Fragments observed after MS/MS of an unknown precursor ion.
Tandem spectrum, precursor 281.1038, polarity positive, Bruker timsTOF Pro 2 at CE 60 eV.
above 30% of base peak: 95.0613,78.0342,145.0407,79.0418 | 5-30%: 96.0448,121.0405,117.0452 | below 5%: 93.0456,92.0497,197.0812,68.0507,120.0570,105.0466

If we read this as [M+H]+, the neutral should be 281.1038 - 1.0073 = 280.0965 Da.
Mass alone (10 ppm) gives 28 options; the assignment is C15H12N4O2, error +1.8 ppm, RDBE 12.
Going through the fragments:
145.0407 C8H5N2O+, loss of C7H8N2O
121.0405 C6H5N2O+, loss of C9H8N2O
117.0452 C7H5N2+, loss of C8H8N2O2
95.0613 C5H7N2+, loss of C10H6N2O2
93.0456 C5H5N2+, loss of C10H8N2O2
79.0418 C5H5N+, loss of C10H8N3O2
78.0342 C5H4N+, loss of C10H9N3O2
Fragments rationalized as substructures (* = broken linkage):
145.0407 *c1onc(-c2ccncc2)c1*
121.0405 *C(=O)Nc1ccncc1
95.0613 *Nc1ccncc1
93.0456 *Nc1ccncc1
ID: Cc1onc(-c2ccncc2)c1C(=O)Nc1ccncc1  FORMULA: C15H12N4O2
